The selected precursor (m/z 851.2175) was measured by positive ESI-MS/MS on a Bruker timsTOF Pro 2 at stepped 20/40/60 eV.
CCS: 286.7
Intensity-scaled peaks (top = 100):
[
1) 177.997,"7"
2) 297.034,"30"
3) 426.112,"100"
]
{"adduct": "[2M+H]+", "formula": "C21H19N3O5S", "smiles": "O=C(Nc1ccc(C(=O)N2CCC(C(=O)O)CC2)cc1)c1ncoc1-c1cccs1"}
